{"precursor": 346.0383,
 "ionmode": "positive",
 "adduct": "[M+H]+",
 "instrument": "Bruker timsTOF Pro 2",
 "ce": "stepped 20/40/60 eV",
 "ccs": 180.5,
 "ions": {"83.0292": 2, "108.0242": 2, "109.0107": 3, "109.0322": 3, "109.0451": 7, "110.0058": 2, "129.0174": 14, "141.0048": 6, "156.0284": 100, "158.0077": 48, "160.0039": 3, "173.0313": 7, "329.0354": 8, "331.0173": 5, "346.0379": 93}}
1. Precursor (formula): C14H14F2NO3S2+
2. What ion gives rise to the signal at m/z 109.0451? C7H6F+
3. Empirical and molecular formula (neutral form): C14H13F2NO3S2
4. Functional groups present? aniline nitrogen, sulfonamide, benzene ring, aryl fluoride
5. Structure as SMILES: Cc1cc(S(=O)(=O)Nc2ccc(S(C)=O)c(F)c2)ccc1F
